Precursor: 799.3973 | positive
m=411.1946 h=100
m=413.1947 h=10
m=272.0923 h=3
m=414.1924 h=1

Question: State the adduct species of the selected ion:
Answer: [2M+Na]+
Question: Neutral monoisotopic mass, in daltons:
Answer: 388.2032
Question: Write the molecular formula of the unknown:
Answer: C18H32N2O5S
Question: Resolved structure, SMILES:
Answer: CCCCS(=O)(=O)N1CCC(C(=O)NC2(C(=O)O)CCC(C)CC2)CC1
Question: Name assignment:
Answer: 1-[1-(butane-1-sulfonyl)piperidine-4-amido]-4-methylcyclohexane-1-carboxylic acid
Question: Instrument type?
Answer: Bruker timsTOF Pro 2
Question: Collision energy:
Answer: 40 eV
Question: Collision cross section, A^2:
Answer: 280.6
